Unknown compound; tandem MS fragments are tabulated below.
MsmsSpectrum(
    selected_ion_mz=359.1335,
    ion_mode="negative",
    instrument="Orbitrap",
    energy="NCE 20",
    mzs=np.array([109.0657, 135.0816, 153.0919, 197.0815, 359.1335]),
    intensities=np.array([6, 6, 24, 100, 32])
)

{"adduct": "[M-H]-", "formula": "C16H24O9", "smiles": "CC1CCC2C(C(=O)O)=COC(OC3OC(CO)C(O)C(O)C3O)C12"}
